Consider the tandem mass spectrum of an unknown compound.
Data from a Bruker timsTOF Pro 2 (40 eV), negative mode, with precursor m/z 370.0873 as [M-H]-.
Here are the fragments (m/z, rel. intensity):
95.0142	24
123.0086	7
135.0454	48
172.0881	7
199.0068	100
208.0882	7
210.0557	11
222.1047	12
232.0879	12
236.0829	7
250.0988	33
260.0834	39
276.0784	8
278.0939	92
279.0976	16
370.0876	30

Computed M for [M-H]-: 370.0873 + 1.0073 = 371.0946
10 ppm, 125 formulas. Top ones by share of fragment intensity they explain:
C11H17N9O2S2 -0.2 ppm, 96%
C10H19ClFN7O3S +0.8 ppm, 98%
C18H17N3O4S +1.6 ppm, 100%
C13H12F3N7O3 -2.1 ppm, 96%
C16H22NO5PS -2.8 ppm, 100%
Tie-break: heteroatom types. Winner C18H17N3O4S (+1.6 ppm, RDBE 12); runner-up C16H22NO5PS needs more element kinds.
Breaking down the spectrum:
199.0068 C8H7O4S-, loss of C10H9N3
172.0881 C10H10N3-, loss of C8H6O4S
135.0454 C8H7O2-, loss of C10H9N3O2S
For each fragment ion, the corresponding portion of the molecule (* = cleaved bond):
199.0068 *S(=O)(=O)c1ccc2c(c1)OCCO2
172.0881 *Nc1cc(-n2cccn2)ccc1C
135.0454 *c1ccc2c(c1)OCCO2
Name: N-[2-methyl-5-(1H-pyrazol-1-yl)phenyl]-2,3-dihydro-1,4-benzodioxine-6-sulfonamide; Formula: C18H17N3O4S; SMILES: Cc1ccc(-n2cccn2)cc1NS(=O)(=O)c1ccc2c(c1)OCCO2
